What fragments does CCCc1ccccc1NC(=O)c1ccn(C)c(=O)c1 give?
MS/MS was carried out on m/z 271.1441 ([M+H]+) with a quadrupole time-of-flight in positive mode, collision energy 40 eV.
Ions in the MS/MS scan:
s [30-100%]: [213.1029 [C13H13N2O+]; 109.0526 [C6H7NO+]]
m [5-30%]: [253.1340 [C16H17N2O+]; 238.1091 [C15H14N2O+]; 237.1029 [C15H13N2O+]; 229.0971 [C13H13N2O2+]; 224.0932 [C14H12N2O+]; 223.0885 [C14H11N2O+]; 201.1023 [C12H13N2O+]; 160.0758 [C10H10NO+]; 136.0396 [C7H6NO2+]; 126.0555; 108.0450 [C6H6NO+]; 106.0656 [C7H8N+]; 84.0440; 80.0496 [C5H6N+]]
